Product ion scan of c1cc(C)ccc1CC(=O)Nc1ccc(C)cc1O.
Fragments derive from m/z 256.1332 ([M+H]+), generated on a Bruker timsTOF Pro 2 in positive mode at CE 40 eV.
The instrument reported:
peak_mz	77.0389	79.0542	103.0543	105.0701	107.0495	124.0759
height	14	15	7	100	16	14
label	C6H5+	C6H7+	C8H7+	C8H9+	C7H7O+	C7H10NO+
CCS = 160.1
